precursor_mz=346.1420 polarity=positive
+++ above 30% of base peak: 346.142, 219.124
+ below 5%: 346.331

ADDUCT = [M+H]+
NEUTRAL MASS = 345.1356
CANDIDATE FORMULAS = C17H20ClN5O (-2.6 ppm), C18H23N3S2 (+4.0 ppm), C14H29ClFNOS2 (-4.6 ppm); 33 CHNOPSFCl formulas within 5 ppm
FORMULA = C17H20ClN5O
SMILES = Cc1nc(N2CCCC2)nc(C)c1NC(=O)Nc1ccccc1Cl
INSTRUMENT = Orbitrap ID-X
COLLISION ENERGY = NCE 20%
